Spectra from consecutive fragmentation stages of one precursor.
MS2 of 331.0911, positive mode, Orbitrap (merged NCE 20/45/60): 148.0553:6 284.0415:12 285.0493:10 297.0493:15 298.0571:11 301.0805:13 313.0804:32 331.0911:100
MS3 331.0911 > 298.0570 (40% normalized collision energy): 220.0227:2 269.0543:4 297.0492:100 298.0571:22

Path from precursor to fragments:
C17H16FN2O2S+ -(CH5O)-> C16H11FN2OS+
What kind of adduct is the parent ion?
[M+H]+
Top-ranked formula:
C17H15FN2O2S
What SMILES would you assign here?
O=c1[nH]c(C2CCOCC2)nc2cc(-c3ccc(F)cc3)sc12
